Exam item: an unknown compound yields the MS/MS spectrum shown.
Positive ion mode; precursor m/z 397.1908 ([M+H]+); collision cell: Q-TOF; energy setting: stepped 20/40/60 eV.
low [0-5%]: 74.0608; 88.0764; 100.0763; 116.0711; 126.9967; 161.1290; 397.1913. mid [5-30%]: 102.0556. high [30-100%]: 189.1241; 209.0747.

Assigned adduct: [M+H]+. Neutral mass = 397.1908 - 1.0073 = 396.1835 Da.
Of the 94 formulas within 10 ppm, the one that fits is C18H28N4O4S (+1.0 ppm, RDBE 7).
Peak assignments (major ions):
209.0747 C10H13N2OS+, loss of C8H16N2O3
189.1241 C8H17N2O3+, loss of C10H12N2OS
102.0556 C4H8NO2+, loss of C14H21N3O2S
100.0763 C5H10NO+, loss of C13H19N3O3S; methylene-morpholinium
74.0608 C3H8NO+, loss of C15H21N3O3S
Which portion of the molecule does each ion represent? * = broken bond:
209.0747 *C(=O)Nc1ncc(C2CCCCC2)s1
189.1241 *N1CCOC(CN(C)CC(=O)O)C1
102.0556 *CN(C)CC(=O)O
100.0763 *CC1CN(*)CCO1
Match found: C18H28N4O4S / CN(CC(=O)O)CC1CN(C(=O)Nc2ncc(C3CCCCC3)s2)CCO1
